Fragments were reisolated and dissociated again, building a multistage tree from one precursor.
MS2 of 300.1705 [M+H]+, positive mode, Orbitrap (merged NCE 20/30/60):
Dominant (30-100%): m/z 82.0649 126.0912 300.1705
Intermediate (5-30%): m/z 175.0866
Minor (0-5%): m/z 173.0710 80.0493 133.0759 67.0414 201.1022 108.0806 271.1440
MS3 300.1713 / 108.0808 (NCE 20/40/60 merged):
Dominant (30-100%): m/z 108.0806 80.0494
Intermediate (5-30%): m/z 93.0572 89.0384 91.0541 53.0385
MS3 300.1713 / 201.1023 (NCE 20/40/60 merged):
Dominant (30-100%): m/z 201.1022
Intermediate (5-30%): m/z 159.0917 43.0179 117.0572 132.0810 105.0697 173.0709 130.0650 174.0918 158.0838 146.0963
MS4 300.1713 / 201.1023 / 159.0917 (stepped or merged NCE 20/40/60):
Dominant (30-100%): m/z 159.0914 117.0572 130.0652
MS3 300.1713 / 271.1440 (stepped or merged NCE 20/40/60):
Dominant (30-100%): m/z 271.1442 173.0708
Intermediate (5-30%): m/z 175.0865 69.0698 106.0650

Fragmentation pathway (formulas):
C17H22N3O2+, minus C10H12N2O2 gives C7H10N+
C17H22N3O2+, minus C5H9NO gives C12H13N2O+, minus C2H2O gives C10H11N2+
C17H22N3O2+, minus CH3N gives C16H19N2O2+
1. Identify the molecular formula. C17H21N3O2
2. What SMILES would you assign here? Cc1ncc(-c2ccc(NC(=O)CCC3CCNC3)cc2)o1
